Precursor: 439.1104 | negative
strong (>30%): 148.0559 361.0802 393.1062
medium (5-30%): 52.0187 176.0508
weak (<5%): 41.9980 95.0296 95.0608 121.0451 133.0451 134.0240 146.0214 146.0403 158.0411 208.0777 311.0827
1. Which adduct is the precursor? [M+HCOO]-
2. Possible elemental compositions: C26H19O2P (-0.2 ppm), C16H18N4O8 (-0.7 ppm), C12H22F3N2O7P (+1.3 ppm), C13H18N10OS2 (+3.9 ppm), C19H17F3N2O4 (-4.7 ppm); 95 CHNOPSFCl formulas within 5 ppm
3. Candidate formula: C19H17F3N2O4
4. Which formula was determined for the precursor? C20H18F3N2O6-
5. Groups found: amide, methoxy, carbamate, benzene ring, aryl fluoride
6. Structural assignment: c12ccc(F)cc1C(C(=O)Nc1cccc(OC(F)F)c1)N(C(=O)OC)CC2
7. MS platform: Orbitrap ID-X
8. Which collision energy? stepped or merged NCE 15/20/60
